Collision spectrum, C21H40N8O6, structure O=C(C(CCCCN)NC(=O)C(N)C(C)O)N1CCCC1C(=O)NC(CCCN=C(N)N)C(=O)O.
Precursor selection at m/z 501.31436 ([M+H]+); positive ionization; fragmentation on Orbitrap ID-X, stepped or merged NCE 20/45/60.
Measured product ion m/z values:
[263.14619 100] [176.09171 94] [70.06468 91] [C4H8N+] [409.20411 67] [501.31342 58] [C21H41N8O6+] [129.10174 43] [C6H13N2O+] [86.05957 39] [C4H8NO+] [246.11963 37] [84.08030 33] [C5H10N+] [221.12430 32] [255.14505 28] [C11H19N4O3+] [74.05963 26] [C3H8NO+] [204.09777 19] [175.11874 17] [C6H15N4O2+] [272.17206 15] [140.08154 14] [C6H10N3O+]
